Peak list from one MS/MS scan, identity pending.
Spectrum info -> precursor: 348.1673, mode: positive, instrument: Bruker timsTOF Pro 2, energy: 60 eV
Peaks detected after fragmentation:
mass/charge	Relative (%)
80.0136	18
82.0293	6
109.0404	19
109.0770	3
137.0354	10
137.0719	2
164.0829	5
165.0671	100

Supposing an [M+H]+ ion, M works out to 348.1673 - 1.0073 = 347.1600 Da.
Entry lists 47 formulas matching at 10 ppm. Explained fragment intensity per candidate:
C13H22FN5O5 -1.4 ppm, 100%
C16H21N5O4 +1.9 ppm, 100%
C14H26N3O5P -2.8 ppm, 100%
C11H22ClN9O2 +4.4 ppm, 100%
C10H22N9O3P +4.9 ppm, 100%
Fragment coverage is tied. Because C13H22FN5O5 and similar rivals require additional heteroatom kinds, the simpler C16H21N5O4 is chosen (+1.9 ppm; RDBE 9).
Which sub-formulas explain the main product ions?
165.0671 C8H9N2O2+, loss of C8H13N3O2
137.0354 C6H5N2O2+, loss of C10H17N3O2
109.0404 C5H5N2O+, loss of C11H17N3O3
82.0293 C4H4NO+, loss of C12H18N4O3
80.0136 C4H2NO+, loss of C12H20N4O3
Pieces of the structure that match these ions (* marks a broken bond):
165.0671 *C(=O)c1nn2c(c1C)OCCC2
109.0404 *C(*)Oc1cnn(C)c1
82.0293 *NC1COCC1*
The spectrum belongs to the C16H21N5O4 compound Cc1c(C(=O)NC2COCC2Oc2cnn(C)c2)nn2c1OCCC2.
